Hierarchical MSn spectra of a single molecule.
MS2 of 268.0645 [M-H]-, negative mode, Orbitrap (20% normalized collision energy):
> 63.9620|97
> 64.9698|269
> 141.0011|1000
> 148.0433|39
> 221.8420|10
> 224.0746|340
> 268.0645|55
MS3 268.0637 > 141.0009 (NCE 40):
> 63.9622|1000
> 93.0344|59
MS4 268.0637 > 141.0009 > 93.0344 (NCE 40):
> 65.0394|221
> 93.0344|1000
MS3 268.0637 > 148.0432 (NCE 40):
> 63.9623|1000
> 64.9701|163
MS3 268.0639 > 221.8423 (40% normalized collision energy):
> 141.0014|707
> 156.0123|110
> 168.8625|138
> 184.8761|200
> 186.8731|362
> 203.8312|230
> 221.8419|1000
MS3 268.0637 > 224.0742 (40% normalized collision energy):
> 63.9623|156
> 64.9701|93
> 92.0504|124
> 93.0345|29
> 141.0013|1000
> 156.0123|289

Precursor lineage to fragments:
C12H14NO4S- -(C6H9NO2)-> C6H5O2S- -(OS)-> C6H5O-
C12H14NO4S- -(C7H4O2)-> C5H10NO2S-
C12H14NO4S- -(CO2)-> C11H14NO2S-
Molecular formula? C12H15NO4S
Elucidated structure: c1cccc(S(=O)(=O)N2CCCCC2)c1C(=O)O
